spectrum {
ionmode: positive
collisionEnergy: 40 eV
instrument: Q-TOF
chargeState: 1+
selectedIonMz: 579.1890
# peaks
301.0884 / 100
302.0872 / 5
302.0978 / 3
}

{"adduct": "[2M+Na]+", "neutral_mass": "278.0991", "formula": "C10H13F3N4O2", "groups": "amide, methoxy, pyrrolidine, trifluoromethyl", "smiles": "COC1CCN(C(=O)c2cn(CC(F)(F)F)nn2)C1"}
